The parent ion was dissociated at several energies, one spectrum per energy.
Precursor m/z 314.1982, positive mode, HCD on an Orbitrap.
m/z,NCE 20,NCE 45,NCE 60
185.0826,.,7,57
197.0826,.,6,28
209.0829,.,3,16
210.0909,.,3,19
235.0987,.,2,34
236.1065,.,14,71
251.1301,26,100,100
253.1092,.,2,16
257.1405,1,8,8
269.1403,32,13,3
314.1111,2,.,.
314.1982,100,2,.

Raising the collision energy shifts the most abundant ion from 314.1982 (C17H24N5O+) to 251.1301 (C15H15N4+).
1. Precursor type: [M+H]+
2. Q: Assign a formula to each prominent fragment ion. 269.1403 C15H17N4O+, 253.1092 C14H13N4O+, 251.1301 C15H15N4+, 235.0987 C14H11N4+, 209.0829 C12H9N4+, 197.0826 C11H9N4+, 185.0826 C10H9N4+
3. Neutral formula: C17H23N5O
4. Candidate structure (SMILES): CCNCc1nc2c(N)nc3ccccc3c2n1CC(C)(C)O
5. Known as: Gardiquimod
